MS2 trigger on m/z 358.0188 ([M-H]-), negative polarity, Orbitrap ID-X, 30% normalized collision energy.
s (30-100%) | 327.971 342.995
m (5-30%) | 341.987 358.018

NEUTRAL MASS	359.0269
FORMULA	C16H14BrN3O2
FRAGMENTS	342.995 C15H10BrN3O2-, 341.987 C15H9BrN3O2-, 327.971 C14H7BrN3O2-
NEUTRAL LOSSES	CH3 (a methyl radical) to 342.995
CLASS	Organoheterocyclic compounds > Diazanaphthalenes > Benzodiazines
SMILES	COc1cc2ncnc(Nc3cccc(Br)c3)c2cc1OC
